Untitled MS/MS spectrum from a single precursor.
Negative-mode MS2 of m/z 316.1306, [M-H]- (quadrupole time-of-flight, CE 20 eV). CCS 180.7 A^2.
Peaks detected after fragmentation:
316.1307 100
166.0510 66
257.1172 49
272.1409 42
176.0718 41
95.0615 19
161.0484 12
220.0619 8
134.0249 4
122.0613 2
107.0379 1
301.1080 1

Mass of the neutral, [M-H]- basis: 316.1306 + 1.0073 = 317.1379 Da
There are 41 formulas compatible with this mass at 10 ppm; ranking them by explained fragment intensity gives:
C16H19N3O4 +1.0 ppm, 100%
C10H20N7O3P +4.3 ppm, 79%
C9H16FN9O3 +5.9 ppm, 79%
C13H20FN3O5 -2.6 ppm, 59%
C16H19N3O4 was retained as the molecular formula: +1.0 ppm, RDBE 9, best fragment agreement.
The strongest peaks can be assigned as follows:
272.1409 C15H18N3O2-, loss of carbon dioxide (CO2)
176.0718 C10H10NO2-, loss of C6H8N2O2
166.0510 C8H8NO3-, loss of C8H10N2O
161.0484 C9H7NO2-, loss of C7H11N2O2
95.0615 C5H7N2-, loss of C11H11NO4
Substructures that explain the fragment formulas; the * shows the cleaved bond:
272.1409 *c1cc(OC)ccc1NC(=O)CCn1nc(C)cc1C
176.0718 *CCC(=O)Nc1ccc(OC)cc1*
166.0510 *Nc1ccc(OC)cc1C(=O)O
161.0484 *CC(=O)Nc1ccc(OC)cc1*
We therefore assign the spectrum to COc1ccc(NC(=O)CCn2nc(C)cc2C)c(C(=O)O)c1, a compound of formula C16H19N3O4.
